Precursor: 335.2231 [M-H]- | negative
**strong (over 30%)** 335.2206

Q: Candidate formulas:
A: C20H32O4 (+0.9 ppm), C13H32N6O2S (-1.1 ppm), C14H33N4O3P (+4.0 ppm), C21H33FS (+5.0 ppm); 9 CHNOPSFCl formulas within 5 ppm
Q: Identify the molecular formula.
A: C20H32O4
Q: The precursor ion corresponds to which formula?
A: C20H31O4-
Q: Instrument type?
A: Orbitrap ID-X
Q: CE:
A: NCE 20
